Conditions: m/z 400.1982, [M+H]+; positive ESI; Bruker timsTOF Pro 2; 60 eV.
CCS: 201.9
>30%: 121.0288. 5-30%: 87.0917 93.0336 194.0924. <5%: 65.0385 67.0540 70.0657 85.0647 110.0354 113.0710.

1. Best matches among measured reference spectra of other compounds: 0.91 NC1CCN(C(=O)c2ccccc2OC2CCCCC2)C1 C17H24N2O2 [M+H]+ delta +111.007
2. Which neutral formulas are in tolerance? C20H25N5O4 (+0.7 ppm), C18H27F2N5OS (+1.2 ppm), C14H31Cl2N7O2 (-1.8 ppm), C15H26ClN9O2 (+2.8 ppm), C17H32ClF2N3OS (-3.4 ppm); 77 CHNOPSFCl formulas within 10 ppm
3. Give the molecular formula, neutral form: C20H25N5O4
4. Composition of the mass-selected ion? C20H26N5O4+
5. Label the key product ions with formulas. 121.0288 C7H5O2+; 93.0336 C6H5O+; 87.0917 C4H11N2+
6. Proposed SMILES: O=C(Nc1cnn(CC2CCCO2)c1)N1CCN(C(=O)c2ccc(O)cc2)CC1
